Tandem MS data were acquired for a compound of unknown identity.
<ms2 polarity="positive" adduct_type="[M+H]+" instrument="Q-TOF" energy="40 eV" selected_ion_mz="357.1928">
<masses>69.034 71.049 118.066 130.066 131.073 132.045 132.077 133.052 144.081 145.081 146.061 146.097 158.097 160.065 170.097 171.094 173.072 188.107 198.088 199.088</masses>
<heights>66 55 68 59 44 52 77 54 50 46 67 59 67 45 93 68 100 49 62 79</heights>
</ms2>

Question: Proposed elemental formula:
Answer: C19H24N4O3
Question: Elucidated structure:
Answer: CCOC1COCC1n1cc(C(=O)N2c3ccccc3CC2(C)C)nn1
Question: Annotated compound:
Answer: 1-{1-[(3R,4S)-4-ethoxyoxolan-3-yl]-1H-1,2,3-triazole-4-carbonyl}-2,2-dimethyl-2,3-dihydro-1H-indole
